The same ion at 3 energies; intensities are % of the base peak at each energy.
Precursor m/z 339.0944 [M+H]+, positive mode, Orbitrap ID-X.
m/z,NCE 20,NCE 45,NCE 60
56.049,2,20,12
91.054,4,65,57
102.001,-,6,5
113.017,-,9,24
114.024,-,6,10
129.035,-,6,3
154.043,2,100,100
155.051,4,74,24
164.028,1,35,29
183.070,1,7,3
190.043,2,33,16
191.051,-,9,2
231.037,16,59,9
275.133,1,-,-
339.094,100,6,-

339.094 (C14H19N4O2S2+) rules the low-energy spectrum, and 154.043 (C6H8N3S+) rules the high-energy one.
Question: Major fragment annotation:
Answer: 231.037 C7H11N4OS2+; 164.028 C7H6N3S+; 155.051 C6H9N3S+; 154.043 C6H8N3S+; 113.017 C4H5N2S+; 91.054 C7H7+; 56.049 C3H6N+
Question: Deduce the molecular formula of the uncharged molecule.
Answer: C14H18N4O2S2
Question: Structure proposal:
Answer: Cc1nsc(N(C)C2CN(S(=O)(=O)Cc3ccccc3)C2)n1
Question: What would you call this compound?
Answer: N,3-dimethyl-N-(1-phenylmethanesulfonylazetidin-3-yl)-1,2,4-thiadiazol-5-amine
